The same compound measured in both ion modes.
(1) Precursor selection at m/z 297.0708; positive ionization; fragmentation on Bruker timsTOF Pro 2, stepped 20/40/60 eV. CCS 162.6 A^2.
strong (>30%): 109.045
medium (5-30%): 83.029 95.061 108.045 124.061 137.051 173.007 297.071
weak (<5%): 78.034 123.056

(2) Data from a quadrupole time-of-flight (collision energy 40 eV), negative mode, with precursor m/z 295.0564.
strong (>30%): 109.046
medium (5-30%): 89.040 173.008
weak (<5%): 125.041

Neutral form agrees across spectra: 296.0635 from 297.0708 as [M+H]+, 296.0637 from 295.0564 as [M-H]-.
{"formula": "C13H13FN2O3S", "fragments": "from the [M+H]+ precursor, 173.007 C7H6FO2S+, 109.045 C7H6F+, 108.045 C6H6NO+, 95.061 C5H7N2+, 78.034 C5H4N+", "name": "N-(4-cyclopropyl-1,2-oxazol-3-yl)-3-fluoro-4-methylbenzene-1-sulfonamide", "smiles": "c1(C)ccc(S(=O)(=O)Nc2nocc2C2CC2)cc1F"}
